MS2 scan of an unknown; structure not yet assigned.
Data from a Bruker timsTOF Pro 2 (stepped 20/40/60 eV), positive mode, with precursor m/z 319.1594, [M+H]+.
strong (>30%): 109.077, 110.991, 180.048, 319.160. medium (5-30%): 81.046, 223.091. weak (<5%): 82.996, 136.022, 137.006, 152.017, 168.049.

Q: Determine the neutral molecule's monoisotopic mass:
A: 318.1514
Q: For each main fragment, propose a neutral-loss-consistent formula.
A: 223.091 C11H15N2OS+; 180.048 C9H10NOS+; 110.991 C5H3OS+; 109.077 C6H9N2+; 81.046 C4H5N2+
Q: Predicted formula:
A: C16H22N4OS
Q: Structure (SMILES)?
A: CCn1ccnc1CN1CCCN(C(=O)c2ccsc2)CC1
Q: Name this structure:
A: 1-[(1-ethyl-1H-imidazol-2-yl)methyl]-4-(thiophene-3-carbonyl)-1,4-diazepane
